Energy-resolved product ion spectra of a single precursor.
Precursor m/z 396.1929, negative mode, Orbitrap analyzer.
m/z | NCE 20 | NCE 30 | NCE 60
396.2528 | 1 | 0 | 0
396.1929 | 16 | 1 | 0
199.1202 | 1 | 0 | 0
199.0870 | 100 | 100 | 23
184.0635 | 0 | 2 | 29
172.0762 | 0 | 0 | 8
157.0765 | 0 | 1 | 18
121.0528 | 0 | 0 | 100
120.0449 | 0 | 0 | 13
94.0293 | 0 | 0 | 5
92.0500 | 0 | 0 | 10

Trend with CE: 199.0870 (C12H11N2O-) dominant early, 121.0528 (C7H7NO-) dominant late.
- What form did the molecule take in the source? [M-H]-
- Give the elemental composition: C22H27N3O4
- Structure, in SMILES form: c1cnccc1Oc1ccc(NC(=O)NCC23CCC(CO)(CC2)OC3)c(C)c1
